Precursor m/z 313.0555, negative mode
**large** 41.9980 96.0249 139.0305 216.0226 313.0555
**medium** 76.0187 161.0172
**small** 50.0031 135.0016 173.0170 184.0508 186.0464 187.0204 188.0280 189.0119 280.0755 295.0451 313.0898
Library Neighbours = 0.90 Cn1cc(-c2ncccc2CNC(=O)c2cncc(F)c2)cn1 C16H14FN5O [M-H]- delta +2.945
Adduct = [M-H]-
Candidate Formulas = C17H12ClFN2O (+1.8 ppm), C15H11FN4OS (-3.1 ppm), C13H14O9 (-3.2 ppm); 37 CHNOPSFCl formulas within 5 ppm
Formula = C15H11FN4OS
Precursor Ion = C15H10FN4OS-
Fragments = 216.0226 C10H6N3OS-, 161.0172 C8H5N2S-, 96.0249 C5H3FN-, 76.0187 C5H2N-, 41.9980 CNO-
Diagnostic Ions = 41.9980 = cyanate
Rdbe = 12
Groups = amide, pyridine, thiophene, aryl fluoride
Smiles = O=C(NCc1nccnc1-c1ccsc1)c1cncc(F)c1
Instrument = Orbitrap ID-X
Collision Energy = merged NCE 20/30/60
